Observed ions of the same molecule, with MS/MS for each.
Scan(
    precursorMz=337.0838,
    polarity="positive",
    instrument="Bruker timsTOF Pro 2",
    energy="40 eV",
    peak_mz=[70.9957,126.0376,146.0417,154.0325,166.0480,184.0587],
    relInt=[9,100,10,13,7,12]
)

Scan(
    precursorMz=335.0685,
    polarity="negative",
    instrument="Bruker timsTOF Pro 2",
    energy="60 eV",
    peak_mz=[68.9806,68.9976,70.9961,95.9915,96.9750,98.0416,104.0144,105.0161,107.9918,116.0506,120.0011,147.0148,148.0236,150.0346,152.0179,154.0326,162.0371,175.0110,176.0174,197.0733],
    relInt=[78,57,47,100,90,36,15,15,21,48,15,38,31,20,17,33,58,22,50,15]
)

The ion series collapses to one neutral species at 336.0765 from 337.0838 as [M+H]+; 336.0758 from 335.0685 as [M-H]-.
Formula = C13H15F3N2O3S
Fragments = from the [M+H]+ precursor, 166.0480 C6H7F3NO+, 154.0325 C7H8NOS+, 146.0417 C6H6F2NO+, 126.0376 C6H8NS+
Smiles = CCc1nc(CC(=O)N2CCC(C(=O)O)(C(F)(F)F)C2)cs1
